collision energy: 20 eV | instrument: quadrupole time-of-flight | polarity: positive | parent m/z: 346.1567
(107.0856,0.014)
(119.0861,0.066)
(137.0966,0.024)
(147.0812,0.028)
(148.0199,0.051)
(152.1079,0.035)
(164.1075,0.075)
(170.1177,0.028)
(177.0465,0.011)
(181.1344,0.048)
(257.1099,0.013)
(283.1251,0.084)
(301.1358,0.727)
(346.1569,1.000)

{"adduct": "[M+H]+", "formula": "C18H20FN3O3", "groups": "amide; nitrile; benzene ring; piperidine; aryl fluoride", "smiles": "N#Cc1cc(C(=O)N2CCC(C3CCC(C(N)=O)O3)CC2)ccc1F", "name": "(2R,5S)-5-[1-(3-cyano-4-fluorobenzoyl)piperidin-4-yl]oxolane-2-carboxamide"}
